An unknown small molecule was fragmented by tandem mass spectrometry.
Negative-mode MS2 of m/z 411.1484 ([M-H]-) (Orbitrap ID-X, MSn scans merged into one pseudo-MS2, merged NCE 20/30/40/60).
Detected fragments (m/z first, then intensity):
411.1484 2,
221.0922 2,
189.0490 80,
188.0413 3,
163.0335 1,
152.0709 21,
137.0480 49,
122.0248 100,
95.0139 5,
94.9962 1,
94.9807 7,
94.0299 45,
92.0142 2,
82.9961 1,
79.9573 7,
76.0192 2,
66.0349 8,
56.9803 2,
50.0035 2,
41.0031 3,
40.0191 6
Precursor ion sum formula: C21H23N4O3S-. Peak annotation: 189.0490 C10H9N2S-; 137.0480 C7H7NO2-; 79.9573 O3S-. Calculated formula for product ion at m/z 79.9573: O3S-. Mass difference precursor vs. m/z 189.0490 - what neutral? C11H14N2O3. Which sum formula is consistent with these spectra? C21H24N4O3S. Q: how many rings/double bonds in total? 12. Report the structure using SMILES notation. COc1cccc(NC(=O)NCCn2nc(-c3ccsc3)cc2C2CC2)c1OC.
